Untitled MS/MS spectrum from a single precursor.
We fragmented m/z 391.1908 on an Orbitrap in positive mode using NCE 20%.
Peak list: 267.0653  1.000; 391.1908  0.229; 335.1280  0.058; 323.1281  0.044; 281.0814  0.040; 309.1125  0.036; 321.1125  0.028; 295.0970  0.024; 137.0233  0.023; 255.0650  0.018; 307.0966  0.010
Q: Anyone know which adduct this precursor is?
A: [M+H]+
Q: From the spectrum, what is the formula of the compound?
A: C25H26O4
Q: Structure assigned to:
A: Corylifol A
Q: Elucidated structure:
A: CC(C)=CCCC(C)=CCc1cc(-c2coc3cc(O)ccc3c2=O)ccc1O
Q: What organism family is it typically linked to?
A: Fabaceae
